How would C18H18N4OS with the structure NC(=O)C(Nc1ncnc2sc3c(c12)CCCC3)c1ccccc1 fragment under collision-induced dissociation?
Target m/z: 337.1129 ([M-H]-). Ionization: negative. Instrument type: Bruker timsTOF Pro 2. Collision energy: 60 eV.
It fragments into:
质荷比          相对强度         归属
176.0419     100.0        C9H8N2S-
202.0441     80.7         C10H8N3S-
174.0126     40.0         C8H4N3S-
207.0927     30.7
149.0298     25.4
250.0449     13.5         C14H8N3S-
162.0399     9.2
163.0314     7.0
175.0310     6.4
187.0321     5.9
148.0103     5.7          C7H4N2S-
188.0311     4.2          C9H6N3S-
Ion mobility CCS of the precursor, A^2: 183.5
